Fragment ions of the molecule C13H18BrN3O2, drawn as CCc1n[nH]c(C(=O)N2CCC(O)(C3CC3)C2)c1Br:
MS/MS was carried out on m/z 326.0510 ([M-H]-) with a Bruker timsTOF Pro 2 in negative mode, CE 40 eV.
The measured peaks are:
# > 30 %
172.9721 [C5H6BrN2-], 78.9191 [Br-]
# 5–30 %
117.9291, 229.9931 [C7H9BrN3O-]
# ≤ 5 %
326.0542 [C13H17BrN3O2-]
Collision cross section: 168.3
